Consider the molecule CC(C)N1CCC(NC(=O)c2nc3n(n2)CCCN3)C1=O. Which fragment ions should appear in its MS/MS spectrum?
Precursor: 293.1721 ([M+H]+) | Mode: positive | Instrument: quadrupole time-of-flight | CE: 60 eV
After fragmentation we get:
-----
67.0293 Th, 4
84.0445 Th, 70
94.0034 Th, 5
95.0243 Th, 10
122.0463 Th, 37
123.0303 Th, 79
150.0778 Th, 31
151.0619 Th, 100
-----
